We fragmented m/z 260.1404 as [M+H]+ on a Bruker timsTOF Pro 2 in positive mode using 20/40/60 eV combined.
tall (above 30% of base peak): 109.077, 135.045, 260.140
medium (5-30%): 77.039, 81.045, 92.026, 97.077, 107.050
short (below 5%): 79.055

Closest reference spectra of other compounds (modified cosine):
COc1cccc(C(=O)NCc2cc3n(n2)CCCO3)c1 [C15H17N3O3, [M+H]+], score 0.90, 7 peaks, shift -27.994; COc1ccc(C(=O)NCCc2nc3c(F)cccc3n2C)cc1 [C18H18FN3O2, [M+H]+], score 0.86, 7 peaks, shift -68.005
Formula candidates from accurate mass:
C7H17N9S (+1.4 ppm), C13H22ClNO2 (-3.0 ppm), C14H17N3O2 (+4.0 ppm); 14 CHNOPSFCl formulas within 10 ppm
Formula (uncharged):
C14H17N3O2
Sum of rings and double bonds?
8
Structural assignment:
CCn1ccnc1CNC(=O)c1cccc(OC)c1
